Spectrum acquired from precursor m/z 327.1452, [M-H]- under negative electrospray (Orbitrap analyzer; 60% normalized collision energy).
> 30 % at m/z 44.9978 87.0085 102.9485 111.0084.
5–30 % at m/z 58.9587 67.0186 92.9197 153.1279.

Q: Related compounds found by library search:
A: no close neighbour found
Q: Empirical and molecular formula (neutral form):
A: C16H24O7
Q: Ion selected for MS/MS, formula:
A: C16H23O7-
Q: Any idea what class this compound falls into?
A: Lipids and lipid-like molecules > Prenol lipids > Monoterpenoids
Q: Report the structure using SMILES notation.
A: CC1(C)C2CCC1(C)C(OC(=O)CC(O)(CC(=O)O)C(=O)O)C2
